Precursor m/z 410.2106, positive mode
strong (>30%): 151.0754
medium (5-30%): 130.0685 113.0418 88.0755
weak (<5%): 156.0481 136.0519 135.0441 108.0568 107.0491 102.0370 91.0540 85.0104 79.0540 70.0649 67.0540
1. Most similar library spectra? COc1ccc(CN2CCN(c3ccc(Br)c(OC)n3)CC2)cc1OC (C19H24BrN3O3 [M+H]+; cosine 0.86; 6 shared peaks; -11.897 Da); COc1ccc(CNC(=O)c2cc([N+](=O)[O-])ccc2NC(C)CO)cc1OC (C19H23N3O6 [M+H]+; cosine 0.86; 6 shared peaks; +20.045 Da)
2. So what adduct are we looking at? [M+H]+
3. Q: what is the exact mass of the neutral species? 409.2035
4. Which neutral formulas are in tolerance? C18H33F2N3OS2 (0.0 ppm), C20H31N3O4S (-0.5 ppm), C25H28FNO3 (-4.9 ppm); 47 CHNOPSFCl formulas within 5 ppm
5. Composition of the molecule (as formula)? C20H31N3O4S
6. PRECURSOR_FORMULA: C20H32N3O4S+
7. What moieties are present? methoxy, tertiary amine, urea, thioether, benzene ring, morpholine
8. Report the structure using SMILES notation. COc1ccc(CNC(=O)NCC2(N3CCOCC3)CCSCC2)cc1OC
9. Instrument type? Orbitrap ID-X
10. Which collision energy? 60% (normalized)
